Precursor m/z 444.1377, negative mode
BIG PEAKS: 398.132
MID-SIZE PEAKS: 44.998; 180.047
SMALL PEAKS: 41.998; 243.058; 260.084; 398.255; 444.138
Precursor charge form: [M+HCOO]-. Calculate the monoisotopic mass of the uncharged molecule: 399.1394. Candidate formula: C21H19F2N3O3. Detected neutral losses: CH2O2 (formic acid from the adduct) to 398.132. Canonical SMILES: O=C(NCc1ccc(Oc2cccnc2)c(F)c1)NCC(O)c1ccc(F)cc1. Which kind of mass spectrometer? Orbitrap ID-X. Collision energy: NCE 15%.
